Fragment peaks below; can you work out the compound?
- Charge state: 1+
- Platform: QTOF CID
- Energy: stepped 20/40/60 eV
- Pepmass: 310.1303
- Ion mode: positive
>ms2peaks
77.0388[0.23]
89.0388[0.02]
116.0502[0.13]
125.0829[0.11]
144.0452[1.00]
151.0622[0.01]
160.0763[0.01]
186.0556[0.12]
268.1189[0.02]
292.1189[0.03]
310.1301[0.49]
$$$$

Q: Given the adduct [M+H]+, what is the neutral mass? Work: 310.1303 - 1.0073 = 309.1230 Da.
10 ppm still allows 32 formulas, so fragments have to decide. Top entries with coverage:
C16H15N5O2 +1.5 ppm, 100%
C13H16FN5O3 -2.2 ppm, 100%
C14H20N3O3P -3.9 ppm, 100%
C11H16ClN9 +4.2 ppm, 98%
Parsimony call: C16H15N5O2 (+1.5 ppm, RDBE 12) beats C13H16FN5O3, which covers the fragments equally but needs more heteroatom kinds.
Candidate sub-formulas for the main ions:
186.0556 C11H8NO2+, loss of C5H8N4
144.0452 C9H6NO+, loss of C7H10N4O
125.0829 C5H9N4+, loss of C11H7NO2
116.0502 C8H6N+, loss of C8H10N4O2
77.0388 C6H5+, loss of C10H11N5O2; phenyl
Which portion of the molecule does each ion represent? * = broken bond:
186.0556 *C(=O)c1c(-c2ccccc2)noc1C
144.0452 *c1onc(-c2ccccc2)c1*
125.0829 *Nc1nncn1C1CC1
77.0388 *c1ccccc1
The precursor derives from N-(4-cyclopropyl-4H-1,2,4-triazol-3-yl)-5-methyl-3-phenyl-1,2-oxazole-4-carboxamide (C16H15N5O2), SMILES C1CC1n1cnnc1NC(=O)c1c(-c2ccccc2)noc1C.
